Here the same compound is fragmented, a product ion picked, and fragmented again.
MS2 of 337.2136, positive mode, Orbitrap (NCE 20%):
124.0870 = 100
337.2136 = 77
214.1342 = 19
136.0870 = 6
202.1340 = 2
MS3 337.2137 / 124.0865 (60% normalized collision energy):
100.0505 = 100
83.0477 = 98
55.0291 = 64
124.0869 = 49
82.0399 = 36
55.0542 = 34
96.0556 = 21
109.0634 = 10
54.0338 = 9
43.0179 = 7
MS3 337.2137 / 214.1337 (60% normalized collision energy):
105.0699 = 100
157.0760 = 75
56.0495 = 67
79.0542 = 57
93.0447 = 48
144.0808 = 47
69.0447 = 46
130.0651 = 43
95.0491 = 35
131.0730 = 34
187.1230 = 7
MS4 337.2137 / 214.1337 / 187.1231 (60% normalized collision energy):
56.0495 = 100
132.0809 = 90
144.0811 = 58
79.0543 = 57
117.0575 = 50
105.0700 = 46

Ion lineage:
C19H25N6+, minus C13H15N3 gives C6H10N3+
C19H25N6+, minus C6H9N3 gives C13H16N3+, minus CHN gives C12H15N2+
Adduct: [M+H]+
Formula: C19H24N6
Smiles: Cc1ccc(C)c(-n2ncc(NCc3nnc4n3CCCC4)c2C)c1
Name: 1-(2,5-dimethylphenyl)-5-methyl-N-({5H,6H,7H,8H-[1,2,4]triazolo[4,3-a]pyridin-3-yl}methyl)-1H-pyrazol-4-amine
